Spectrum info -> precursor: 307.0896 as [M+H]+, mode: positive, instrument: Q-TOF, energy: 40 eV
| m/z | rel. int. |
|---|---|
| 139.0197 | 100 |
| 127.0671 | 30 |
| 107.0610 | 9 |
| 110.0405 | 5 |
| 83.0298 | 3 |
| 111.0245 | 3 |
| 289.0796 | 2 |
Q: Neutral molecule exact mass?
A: 306.0816
Q: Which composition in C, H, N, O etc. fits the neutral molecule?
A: C15H12F2N2O3
Q: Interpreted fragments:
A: 127.0671 C6H8FN2+; 110.0405 C6H5FN+
Q: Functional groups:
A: amide; phenol; benzene ring; aryl fluoride
Q: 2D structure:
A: CC(=O)Nc1cc(NC(=O)c2ccc(O)cc2F)ccc1F
